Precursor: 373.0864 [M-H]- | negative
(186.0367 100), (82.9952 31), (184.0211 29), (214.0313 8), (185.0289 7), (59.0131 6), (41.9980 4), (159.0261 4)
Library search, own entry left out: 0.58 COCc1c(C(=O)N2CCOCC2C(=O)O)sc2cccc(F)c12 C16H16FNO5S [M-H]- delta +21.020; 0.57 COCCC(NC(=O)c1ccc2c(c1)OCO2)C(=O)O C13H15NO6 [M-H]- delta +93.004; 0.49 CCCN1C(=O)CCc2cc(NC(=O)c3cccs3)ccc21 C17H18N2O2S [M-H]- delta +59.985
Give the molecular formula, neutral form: C18H18N2O5S
Precursor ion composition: C18H17N2O5S-
Which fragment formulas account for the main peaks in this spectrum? 41.9980 CNO-
Notable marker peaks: 41.9980 = cyanate
Structure, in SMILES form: O=C(C1=C(O)C(=O)N(CCOCCO)C1c1ccccn1)c1cccs1
Instrument: Orbitrap ID-X
Energy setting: NCE 60%
